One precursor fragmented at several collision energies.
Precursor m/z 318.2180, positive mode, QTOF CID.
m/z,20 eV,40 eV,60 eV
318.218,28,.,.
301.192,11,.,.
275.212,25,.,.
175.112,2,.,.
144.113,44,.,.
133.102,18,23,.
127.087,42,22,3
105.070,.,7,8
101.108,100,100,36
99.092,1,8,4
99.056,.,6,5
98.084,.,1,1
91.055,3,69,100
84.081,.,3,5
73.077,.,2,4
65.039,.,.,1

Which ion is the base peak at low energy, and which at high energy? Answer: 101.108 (C5H13N2+) and 91.055 (C7H7+), respectively.
Adduct	[M+H]+
Formula	C18H27N3O2
Smiles	CC(C)C(CC(=O)N1CCCN(C(N)=O)CC1)c1ccccc1
Name	4-(4-methyl-3-phenylpentanoyl)-1,4-diazepane-1-carboxamide
